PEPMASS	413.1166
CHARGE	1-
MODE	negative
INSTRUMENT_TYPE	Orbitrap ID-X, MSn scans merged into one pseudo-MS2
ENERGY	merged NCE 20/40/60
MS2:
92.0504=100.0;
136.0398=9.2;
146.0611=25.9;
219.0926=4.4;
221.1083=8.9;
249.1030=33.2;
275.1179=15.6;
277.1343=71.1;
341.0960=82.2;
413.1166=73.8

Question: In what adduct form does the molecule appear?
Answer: [M-H]-
Question: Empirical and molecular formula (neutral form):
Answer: C21H22N2O5S
Question: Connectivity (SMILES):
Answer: CCOC(=O)c1ccccc1NS(=O)(=O)c1cc2c3c(c1)CCC(=O)N3CCC2
